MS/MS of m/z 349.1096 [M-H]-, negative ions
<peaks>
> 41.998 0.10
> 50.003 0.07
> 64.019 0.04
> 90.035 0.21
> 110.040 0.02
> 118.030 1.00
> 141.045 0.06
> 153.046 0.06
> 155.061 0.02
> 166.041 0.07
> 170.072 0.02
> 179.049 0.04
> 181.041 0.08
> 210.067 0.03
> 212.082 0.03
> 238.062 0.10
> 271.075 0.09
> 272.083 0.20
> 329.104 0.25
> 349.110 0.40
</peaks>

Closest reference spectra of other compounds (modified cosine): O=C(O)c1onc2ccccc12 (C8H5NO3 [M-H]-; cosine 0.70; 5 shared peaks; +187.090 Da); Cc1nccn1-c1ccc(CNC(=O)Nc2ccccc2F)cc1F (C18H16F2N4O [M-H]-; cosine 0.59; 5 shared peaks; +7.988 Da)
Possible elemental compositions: C9H21F3N6OS2 (-0.5 ppm), C12H25Cl2FN2O4 (-1.9 ppm), C19H15FN4O2 (-2.9 ppm); 51 CHNOPSFCl formulas within 5 ppm
Best-fit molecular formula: C19H15FN4O2
Assign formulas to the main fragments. 329.104 C19H13N4O2-, 238.062 C13H8N3O2-, 118.030 C7H4NO-, 90.035 C6H4N-, 41.998 CNO-
SMILES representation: Cc1nnc(-c2ccc3ccn(CC(=O)Nc4ccccc4F)c3c2)o1
Which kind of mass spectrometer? Orbitrap ID-X, MSn scans merged into one pseudo-MS2
Which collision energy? stepped or merged NCE 20/30/40/60
